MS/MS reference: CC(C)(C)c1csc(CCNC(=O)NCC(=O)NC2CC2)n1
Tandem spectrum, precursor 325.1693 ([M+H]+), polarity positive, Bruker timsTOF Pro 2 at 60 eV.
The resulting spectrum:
#m/z (Th)	intensity
138.0375	19
140.0533	48
152.0535	79
153.0611	100
154.0590	17
155.0769	69
168.0848	82
211.0909	16
Collision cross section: 181.2
